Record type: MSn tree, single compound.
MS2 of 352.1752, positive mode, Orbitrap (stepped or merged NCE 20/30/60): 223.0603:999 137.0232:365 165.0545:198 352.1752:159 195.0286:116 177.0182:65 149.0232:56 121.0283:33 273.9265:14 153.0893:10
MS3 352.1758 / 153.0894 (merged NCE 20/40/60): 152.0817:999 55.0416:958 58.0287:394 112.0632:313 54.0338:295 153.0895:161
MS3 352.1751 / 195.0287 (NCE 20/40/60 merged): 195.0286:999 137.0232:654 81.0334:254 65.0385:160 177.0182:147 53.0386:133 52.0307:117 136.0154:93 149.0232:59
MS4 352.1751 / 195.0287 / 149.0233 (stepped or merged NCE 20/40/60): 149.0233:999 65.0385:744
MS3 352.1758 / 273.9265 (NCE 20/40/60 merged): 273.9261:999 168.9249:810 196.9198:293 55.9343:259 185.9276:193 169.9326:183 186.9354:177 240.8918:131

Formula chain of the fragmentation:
C18H26NO6+, minus C9H19NO gives C9H7O5+, minus CH2O2 gives C8H5O3+
adduct	[M+H]+
formula	C18H25NO6
smiles	CCOc1cc(C(=O)N(C)CC2CCCCO2)ccc1OCC(=O)O
